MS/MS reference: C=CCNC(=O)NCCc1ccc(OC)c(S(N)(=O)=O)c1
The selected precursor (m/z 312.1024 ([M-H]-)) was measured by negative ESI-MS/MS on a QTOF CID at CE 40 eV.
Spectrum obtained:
**>30%** 133.0539	176.0587	185.0159	255.0450
**5-30%** 77.9659	79.9813	180.0126	212.0378
